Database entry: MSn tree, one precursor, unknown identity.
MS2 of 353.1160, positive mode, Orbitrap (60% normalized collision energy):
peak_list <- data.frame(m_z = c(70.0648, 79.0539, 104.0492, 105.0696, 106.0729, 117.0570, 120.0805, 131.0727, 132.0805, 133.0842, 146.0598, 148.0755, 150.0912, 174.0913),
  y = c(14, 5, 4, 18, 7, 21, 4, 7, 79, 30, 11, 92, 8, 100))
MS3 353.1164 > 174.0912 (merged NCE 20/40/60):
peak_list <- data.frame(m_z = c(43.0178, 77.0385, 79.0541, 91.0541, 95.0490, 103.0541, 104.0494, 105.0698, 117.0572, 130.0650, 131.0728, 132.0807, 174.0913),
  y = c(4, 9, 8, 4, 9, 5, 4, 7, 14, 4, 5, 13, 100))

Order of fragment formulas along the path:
C16H21N2O5S+ -(C5H9NO4S)-> C11H12NO+
Ionization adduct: [M+H]+. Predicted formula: C16H20N2O5S. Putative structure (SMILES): C1CCc2cc(S(=O)(=O)N(CC=C)CC(=O)O)ccc2N1C(C)=O.
